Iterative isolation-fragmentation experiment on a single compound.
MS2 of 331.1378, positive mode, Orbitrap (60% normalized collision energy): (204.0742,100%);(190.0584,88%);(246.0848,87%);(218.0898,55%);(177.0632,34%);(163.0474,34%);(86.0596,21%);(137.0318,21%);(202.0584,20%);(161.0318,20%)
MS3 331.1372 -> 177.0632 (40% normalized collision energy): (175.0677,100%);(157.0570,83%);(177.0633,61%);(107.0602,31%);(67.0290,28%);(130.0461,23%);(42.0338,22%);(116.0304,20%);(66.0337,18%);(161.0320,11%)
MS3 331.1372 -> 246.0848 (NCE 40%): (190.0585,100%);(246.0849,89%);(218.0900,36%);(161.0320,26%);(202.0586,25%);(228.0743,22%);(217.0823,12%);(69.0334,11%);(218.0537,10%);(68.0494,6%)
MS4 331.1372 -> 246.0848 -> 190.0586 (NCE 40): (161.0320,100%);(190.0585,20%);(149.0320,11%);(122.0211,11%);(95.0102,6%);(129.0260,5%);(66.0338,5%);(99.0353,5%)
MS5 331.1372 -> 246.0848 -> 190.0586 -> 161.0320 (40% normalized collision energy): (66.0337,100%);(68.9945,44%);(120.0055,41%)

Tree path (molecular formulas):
C14H18F3N4O2+ -(C4H7NO)-> C10H11F3N3O+ -(C3H4O)-> C7H7F3N3+ -(CH3N)-> C6H4F3N2+
ADDUCT	[M+H]+
FORMULA	C14H17F3N4O2
NAME	N-cyclopropyl-4-[2-methyl-6-(trifluoromethyl)pyrimidin-4-yl]morpholine-2-carboxamide
SMILES	Cc1nc(N2CCOC(C(=O)NC3CC3)C2)cc(C(F)(F)F)n1
